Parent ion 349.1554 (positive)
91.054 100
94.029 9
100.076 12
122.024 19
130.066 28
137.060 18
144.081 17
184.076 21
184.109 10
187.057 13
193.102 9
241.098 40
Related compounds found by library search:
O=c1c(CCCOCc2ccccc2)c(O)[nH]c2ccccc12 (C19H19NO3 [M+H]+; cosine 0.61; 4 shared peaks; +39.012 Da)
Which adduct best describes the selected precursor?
[M+H]+
What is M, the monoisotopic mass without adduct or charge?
348.1474
Deduce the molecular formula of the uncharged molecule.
C21H20N2O3
Which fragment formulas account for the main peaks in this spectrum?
241.098 C14H13N2O2+, 130.066 C9H8N+, 91.054 C7H7+
Annotation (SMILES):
O=C(NCc1cccc(COCc2ccccc2)c1)c1cc[nH]c(=O)c1
MS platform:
Bruker timsTOF Pro 2
Collision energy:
20/40/60 eV combined
Collision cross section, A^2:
176.6
